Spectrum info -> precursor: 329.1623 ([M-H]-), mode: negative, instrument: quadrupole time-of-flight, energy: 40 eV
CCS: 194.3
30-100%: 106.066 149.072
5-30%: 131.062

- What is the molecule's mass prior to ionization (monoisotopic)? 330.1692
- Which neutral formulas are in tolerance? C17H22N4O3 (+1.2 ppm), C11H28Cl2N6O (-1.8 ppm), C12H22F4N4O2 (+5.1 ppm), C10H27FN6OS2 (+7.3 ppm); 41 CHNOPSFCl formulas within 10 ppm
- What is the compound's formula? C17H22N4O3
- Key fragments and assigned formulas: 149.072 C8H9N2O-, 131.062 C8H7N2-, 106.066 C7H8N-
- Resolved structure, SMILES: CCCc1noc(CCCC(=O)Nc2ccc(C(N)=O)c(C)c2)n1
